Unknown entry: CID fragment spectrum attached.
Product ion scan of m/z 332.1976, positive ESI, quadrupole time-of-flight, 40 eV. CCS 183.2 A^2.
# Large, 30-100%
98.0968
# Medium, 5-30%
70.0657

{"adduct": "[M+H]+", "formula": "C18H25N3O3", "smiles": "CN1CCCCC1C(=O)Nc1cccc(C(=O)N2CCOCC2)c1"}
